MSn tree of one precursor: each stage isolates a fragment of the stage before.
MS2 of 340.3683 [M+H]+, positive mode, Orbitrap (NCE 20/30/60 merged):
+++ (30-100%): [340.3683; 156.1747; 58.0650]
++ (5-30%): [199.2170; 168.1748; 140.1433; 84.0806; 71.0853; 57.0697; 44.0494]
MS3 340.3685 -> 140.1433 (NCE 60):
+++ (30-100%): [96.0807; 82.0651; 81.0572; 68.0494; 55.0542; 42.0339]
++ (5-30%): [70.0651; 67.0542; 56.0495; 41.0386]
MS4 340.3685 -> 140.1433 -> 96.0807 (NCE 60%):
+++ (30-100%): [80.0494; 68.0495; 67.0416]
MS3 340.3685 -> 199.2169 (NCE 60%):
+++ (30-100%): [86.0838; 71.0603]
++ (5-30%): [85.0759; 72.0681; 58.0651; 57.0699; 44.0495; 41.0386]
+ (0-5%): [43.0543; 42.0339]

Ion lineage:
C21H46N3+ -(C12H28N2)-> C9H18N+ -(C3H8)-> C6H10N+
C21H46N3+ -(C9H19N)-> C12H27N2+
Q: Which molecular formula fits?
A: C21H45N3
Q: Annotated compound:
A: hexetidine
Q: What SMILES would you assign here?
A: CCCCC(CC)CN1CN(CC(CC)CCCC)CC(C)(N)C1
